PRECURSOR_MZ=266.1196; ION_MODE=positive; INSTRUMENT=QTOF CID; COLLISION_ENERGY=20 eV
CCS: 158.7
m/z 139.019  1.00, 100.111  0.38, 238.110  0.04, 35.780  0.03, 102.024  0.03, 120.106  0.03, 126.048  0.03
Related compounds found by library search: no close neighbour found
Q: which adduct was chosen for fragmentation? [M+H-CH3OH]+
State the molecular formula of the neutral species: C15H20FNO4
Neutral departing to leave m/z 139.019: C7H13NO
Compound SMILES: CC(C)CC(C(=O)OC)N(C)C(=O)c1ccc(O)c(F)c1
